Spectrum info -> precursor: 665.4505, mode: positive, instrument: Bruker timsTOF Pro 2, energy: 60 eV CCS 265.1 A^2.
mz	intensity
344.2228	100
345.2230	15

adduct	[2M+Na]+
formula	C19H31NO3
